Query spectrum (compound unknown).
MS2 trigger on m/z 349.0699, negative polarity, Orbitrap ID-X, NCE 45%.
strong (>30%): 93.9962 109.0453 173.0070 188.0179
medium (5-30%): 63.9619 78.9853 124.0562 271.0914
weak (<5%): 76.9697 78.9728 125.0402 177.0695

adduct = [M-H]-
formula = C13H19FN2O4S2
smiles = Cc1ccc(S(=O)(=O)N2CCCC(NS(C)(=O)=O)C2)cc1F
